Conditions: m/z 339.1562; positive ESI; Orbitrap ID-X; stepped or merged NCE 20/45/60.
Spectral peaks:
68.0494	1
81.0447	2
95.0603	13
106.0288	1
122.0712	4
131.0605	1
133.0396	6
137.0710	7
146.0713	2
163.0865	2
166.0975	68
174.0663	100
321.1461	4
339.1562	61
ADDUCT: [M+H]+
FORMULA: C17H18N6O2
SMILES: Cc1nc2ccc(NC(=O)c3cc(N4CCOCC4)ncn3)cc2[nH]1
